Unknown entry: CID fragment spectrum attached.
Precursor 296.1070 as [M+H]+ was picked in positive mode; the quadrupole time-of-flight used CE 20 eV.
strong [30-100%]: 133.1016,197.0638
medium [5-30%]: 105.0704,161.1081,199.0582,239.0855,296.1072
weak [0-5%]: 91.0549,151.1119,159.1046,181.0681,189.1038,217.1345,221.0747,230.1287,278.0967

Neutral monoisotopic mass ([M+H]+): 296.1070 - 1.0073 = 295.0997 Da
My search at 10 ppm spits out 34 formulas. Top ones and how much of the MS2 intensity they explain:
C11H11F2N7O +1.4 ppm, 85%
C10H18FN3O4S -1.6 ppm, 79%
C13H17N3O3S +2.2 ppm, 97%
C11H22NO4PS -3.4 ppm, 78%
C6H17F3N5O3P -8.1 ppm, 85%
Record: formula C13H17N3O3S; mass accuracy +2.2 ppm; RDBE 7; chosen by fragment support.
Main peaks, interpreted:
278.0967 C13H16N3O2S+, loss of water (H2O)
197.0638 C10H13O2S+, loss of C3H5N3O
133.1016 C10H13+, loss of C3H5N3O3S
105.0704 C8H9+, loss of C5H9N3O3S
Cleaved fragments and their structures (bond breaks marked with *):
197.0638 *S(=O)(=O)c1ccc(CC)c(CC)c1
133.1016 *c1ccc(CC)c(CC)c1
ID: CCc1ccc(S(=O)(=O)Nc2nonc2C)cc1CC  FORMULA: C13H17N3O3S
